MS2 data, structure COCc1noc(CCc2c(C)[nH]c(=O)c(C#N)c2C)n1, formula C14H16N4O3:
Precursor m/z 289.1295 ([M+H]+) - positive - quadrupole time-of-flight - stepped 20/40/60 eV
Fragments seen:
- intermediate (5-30%): 289.1297 [C14H17N4O3+] / 175.0868 [C10H11N2O+] / 133.0763 [C8H9N2+] / 203.0820 [C11H11N2O2+] / 116.0497 [C8H6N+] / 106.0655 [C7H8N+]
- dominant (30-100%): 161.0714 [C9H9N2O+]
